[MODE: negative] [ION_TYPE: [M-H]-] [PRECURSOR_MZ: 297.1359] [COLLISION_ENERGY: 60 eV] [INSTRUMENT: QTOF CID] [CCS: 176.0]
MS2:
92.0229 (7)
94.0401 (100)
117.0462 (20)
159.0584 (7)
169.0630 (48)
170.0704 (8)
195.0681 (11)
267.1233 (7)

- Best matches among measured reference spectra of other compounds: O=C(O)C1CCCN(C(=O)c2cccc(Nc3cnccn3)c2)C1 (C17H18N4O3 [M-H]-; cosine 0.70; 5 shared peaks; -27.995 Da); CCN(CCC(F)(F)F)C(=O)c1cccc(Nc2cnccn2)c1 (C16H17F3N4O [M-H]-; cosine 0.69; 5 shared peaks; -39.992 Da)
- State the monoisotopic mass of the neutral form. 298.1430
- Write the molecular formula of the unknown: C16H18N4O2
- Can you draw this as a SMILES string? CC1(CNC(=O)c2cccc(Nc3ncccn3)c2)COC1
